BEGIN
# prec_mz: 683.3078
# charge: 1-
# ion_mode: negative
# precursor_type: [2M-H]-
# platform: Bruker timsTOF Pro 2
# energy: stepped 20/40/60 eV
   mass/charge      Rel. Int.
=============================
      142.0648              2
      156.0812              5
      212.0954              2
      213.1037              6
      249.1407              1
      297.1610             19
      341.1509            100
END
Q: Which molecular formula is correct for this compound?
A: C19H22N2O4
Q: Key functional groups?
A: carboxylic acid, amide, benzene ring
Q: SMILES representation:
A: Cn1c(C(=O)N(CC(=O)O)C2CCOCC2)ccc1-c1ccccc1
